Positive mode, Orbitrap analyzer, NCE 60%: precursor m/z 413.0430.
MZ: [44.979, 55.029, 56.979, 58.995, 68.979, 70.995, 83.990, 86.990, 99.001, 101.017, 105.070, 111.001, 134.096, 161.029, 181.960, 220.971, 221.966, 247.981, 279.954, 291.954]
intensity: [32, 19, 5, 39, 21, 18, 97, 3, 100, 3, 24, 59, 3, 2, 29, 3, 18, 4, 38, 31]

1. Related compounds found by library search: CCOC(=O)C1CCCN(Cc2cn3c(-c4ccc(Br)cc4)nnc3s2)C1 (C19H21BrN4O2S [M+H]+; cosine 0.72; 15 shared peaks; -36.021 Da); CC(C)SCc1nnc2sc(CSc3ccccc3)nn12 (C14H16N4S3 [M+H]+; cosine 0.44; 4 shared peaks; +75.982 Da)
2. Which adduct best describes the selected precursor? [M+H]+
3. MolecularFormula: C19H17BrN4S
4. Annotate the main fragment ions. 291.954 C11H7BrN3S+; 279.954 C10H7BrN3S+; 105.070 C8H9+
5. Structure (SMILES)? Brc1ccc(-c2nnc3sc(CNCCc4ccccc4)cn23)cc1
